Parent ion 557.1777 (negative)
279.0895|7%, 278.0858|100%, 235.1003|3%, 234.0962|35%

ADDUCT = [2M-H]-
FORMULA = C14H17NO3S
FRAGMENTS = 278.0858 C14H16NO3S-; 234.0962 C13H16NOS-
GROUPS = carboxylic acid; amide; thioether; benzene ring
SMILES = c1(C(=O)NCC2(C)CCCS2)cccc(C(=O)O)c1
INSTRUMENT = Bruker timsTOF Pro 2
COLLISION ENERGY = 40 eV
CCS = 236.0
